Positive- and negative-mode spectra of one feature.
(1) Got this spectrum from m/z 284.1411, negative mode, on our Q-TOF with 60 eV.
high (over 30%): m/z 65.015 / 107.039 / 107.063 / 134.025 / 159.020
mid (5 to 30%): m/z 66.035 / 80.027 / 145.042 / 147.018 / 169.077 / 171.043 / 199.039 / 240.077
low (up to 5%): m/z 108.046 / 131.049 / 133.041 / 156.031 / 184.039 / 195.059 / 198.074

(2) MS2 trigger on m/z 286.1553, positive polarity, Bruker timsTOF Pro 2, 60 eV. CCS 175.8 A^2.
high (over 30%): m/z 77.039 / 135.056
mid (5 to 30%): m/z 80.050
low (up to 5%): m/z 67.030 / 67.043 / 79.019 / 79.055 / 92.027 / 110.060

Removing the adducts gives 285.1484 from 284.1411 as [M-H]-; 285.1480 from 286.1553 as [M+H]+.
Question: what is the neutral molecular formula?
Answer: C16H19N3O2
Question: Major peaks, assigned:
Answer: from the [M+H]+ precursor, 135.056 C7H7N2O+; 80.050 C5H6N+; 77.039 C6H5+
Question: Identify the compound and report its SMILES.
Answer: c1c(C(=O)Nc2cccc(OCCC)c2)n[nH]c1C1CC1
